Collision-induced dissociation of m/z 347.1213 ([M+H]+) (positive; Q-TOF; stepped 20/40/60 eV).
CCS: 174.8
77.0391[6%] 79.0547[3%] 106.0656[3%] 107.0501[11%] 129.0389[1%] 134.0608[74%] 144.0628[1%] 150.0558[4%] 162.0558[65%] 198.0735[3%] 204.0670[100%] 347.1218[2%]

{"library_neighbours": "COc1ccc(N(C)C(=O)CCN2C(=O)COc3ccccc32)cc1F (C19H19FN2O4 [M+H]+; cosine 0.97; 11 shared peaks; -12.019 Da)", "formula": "C18H16F2N2O3", "diagnostic_ions": "77.0391 = phenyl", "groups": "amide; lactam; benzene ring; aryl fluoride", "smiles": "C(CC(=O)N(C)c1c(F)cccc1F)N1C(=O)COc2ccccc21"}
